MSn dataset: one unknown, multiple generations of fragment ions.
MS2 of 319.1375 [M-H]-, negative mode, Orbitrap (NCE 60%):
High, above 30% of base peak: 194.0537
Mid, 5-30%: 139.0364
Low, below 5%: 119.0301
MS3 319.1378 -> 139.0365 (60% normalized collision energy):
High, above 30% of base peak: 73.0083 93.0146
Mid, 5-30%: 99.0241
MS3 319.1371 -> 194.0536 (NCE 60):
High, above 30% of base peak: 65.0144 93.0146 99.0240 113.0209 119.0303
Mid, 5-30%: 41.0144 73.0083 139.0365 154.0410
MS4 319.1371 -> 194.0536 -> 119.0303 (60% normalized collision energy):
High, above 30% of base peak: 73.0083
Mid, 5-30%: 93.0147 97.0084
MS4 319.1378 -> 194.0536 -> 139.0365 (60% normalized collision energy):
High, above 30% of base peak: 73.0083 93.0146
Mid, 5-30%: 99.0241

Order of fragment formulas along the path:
C16H17F2N4O- -(C7H11NO)-> C9H6F2N3- -(CHN3)-> C8H5F2-
Which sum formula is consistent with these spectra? C16H18F2N4O
Please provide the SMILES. O=C(CCC1CCNC1)Nc1cc(-c2cc(F)cc(F)c2)[nH]n1
